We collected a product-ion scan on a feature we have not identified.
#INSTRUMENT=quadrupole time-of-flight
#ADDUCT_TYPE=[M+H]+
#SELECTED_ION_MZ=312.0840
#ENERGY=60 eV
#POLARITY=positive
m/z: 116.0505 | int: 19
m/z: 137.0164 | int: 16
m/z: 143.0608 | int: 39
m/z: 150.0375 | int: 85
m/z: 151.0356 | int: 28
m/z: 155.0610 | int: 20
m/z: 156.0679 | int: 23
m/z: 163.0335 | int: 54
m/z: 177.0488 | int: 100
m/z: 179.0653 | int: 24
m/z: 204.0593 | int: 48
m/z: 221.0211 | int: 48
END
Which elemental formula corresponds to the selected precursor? C13H18N3O2S2+
What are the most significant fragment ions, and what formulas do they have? 221.0211 C10H9N2S2+, 204.0593 C10H10N3S+
Propose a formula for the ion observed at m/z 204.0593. C10H10N3S+
Which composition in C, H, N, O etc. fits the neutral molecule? C13H17N3O2S2
Number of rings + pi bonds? 7
Proposed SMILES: Nc1nc(SCC(O)CO)nc2sc3c(c12)CCCC3
